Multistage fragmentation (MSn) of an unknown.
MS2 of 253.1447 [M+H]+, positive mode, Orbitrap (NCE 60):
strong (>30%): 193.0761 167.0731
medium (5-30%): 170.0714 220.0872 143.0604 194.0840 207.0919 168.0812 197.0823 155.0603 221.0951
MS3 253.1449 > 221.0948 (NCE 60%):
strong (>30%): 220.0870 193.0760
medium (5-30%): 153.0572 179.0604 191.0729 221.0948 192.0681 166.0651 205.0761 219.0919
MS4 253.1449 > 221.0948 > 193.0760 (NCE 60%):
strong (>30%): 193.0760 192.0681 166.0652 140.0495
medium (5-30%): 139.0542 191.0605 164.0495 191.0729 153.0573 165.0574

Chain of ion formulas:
C15H17N4+ -(CH6N)-> C14H11N3+ -(CH2N)-> C13H9N2+
Deduce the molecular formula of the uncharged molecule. C15H16N4
SMILES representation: CC1CCN(c2cccc(-n3cccn3)c2C#N)C1
